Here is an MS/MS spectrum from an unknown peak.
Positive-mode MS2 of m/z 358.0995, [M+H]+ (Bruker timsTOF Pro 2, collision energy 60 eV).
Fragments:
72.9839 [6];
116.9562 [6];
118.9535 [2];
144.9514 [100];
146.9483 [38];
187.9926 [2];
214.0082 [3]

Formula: C15H20ClN3O3S
Smiles: N1(CC(=O)N2CCOCC2)CCN(C(=O)c2ccc(Cl)s2)CC1
